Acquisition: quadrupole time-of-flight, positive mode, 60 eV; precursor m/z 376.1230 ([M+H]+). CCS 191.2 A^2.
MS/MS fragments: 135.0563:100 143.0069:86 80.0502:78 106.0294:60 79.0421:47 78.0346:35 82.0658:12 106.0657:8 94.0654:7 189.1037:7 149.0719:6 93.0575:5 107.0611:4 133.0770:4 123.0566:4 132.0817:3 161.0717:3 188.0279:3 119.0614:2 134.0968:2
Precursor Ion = C19H20ClFN3O2+
Formula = C19H19ClFN3O2
Groups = amide; benzene ring; pyridine; piperidine; aryl fluoride; aryl chloride
Name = 2-(2-chloro-6-fluorophenyl)-N-[1-(pyridine-4-carbonyl)piperidin-4-yl]acetamide
Smiles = O=C(Cc1c(F)cccc1Cl)NC1CCN(C(=O)c2ccncc2)CC1
